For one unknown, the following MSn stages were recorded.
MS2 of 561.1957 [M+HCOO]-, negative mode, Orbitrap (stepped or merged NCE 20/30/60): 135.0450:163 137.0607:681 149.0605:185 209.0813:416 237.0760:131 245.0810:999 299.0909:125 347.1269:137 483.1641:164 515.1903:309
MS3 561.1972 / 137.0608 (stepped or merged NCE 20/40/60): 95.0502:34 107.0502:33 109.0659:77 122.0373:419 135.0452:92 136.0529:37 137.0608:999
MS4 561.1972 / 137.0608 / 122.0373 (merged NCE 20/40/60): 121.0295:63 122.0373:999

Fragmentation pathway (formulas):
C28H33O12-, minus C20H24O10 gives C8H9O2-, minus CH3 gives C7H6O2-
Question: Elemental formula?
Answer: C27H32O10
Question: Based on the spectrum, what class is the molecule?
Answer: Fatty Acyls / Eicosanoids
Question: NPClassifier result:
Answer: Terpenoids; Triterpenoids
Question: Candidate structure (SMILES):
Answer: COC(=O)C(O)C1C2(C)CC3(O)C(C(=O)C2O)C24OC25CC(=O)OC(c2ccoc2)C5(C)CCC4C13C
Question: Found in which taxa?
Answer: Khaya senegalensis, Khaya ivorensis, Khaya grandifoliola
